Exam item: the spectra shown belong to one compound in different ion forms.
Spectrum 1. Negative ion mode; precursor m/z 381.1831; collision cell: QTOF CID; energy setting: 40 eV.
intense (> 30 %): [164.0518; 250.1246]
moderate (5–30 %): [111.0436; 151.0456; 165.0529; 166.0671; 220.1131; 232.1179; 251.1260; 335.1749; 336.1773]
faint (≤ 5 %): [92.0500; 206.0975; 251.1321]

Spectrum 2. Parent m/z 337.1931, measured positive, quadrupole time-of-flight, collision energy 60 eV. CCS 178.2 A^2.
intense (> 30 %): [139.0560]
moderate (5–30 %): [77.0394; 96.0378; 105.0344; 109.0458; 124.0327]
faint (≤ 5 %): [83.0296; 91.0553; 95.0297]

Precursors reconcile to 336.1849 from 381.1831 as [M+HCOO]-, 336.1858 from 337.1931 as [M+H]+.
formula: C18H25FN2O3
fragments: from the [M+H]+ precursor, 139.0560 C8H8FO+; 124.0327 C7H5FO+; 109.0458 C7H6F+; 96.0378 C6H5F+
name: N-cyclopropyl-2-{1-[(3-fluoro-4-methoxyphenyl)methyl]piperidin-4-yl}-2-hydroxyacetamide
smiles: c1(F)cc(CN2CCC(C(O)C(=O)NC3CC3)CC2)ccc1OC
